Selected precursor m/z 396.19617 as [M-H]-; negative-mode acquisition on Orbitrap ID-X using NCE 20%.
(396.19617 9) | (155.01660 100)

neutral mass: 397.2035
candidate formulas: C19H31N3O4S (-0.2 ppm), C17H33FNO6P (+1.2 ppm), C16H29F6NO3 (-4.3 ppm); 37 CHNOPSFCl formulas within 5 ppm
formula: C19H31N3O4S
fragments: 155.01660 C7H7O2S-
smiles: Cc1ccc(S(=O)(=O)NC(C(=O)NCC2(C)CCN(C)CC2)C(C)O)cc1
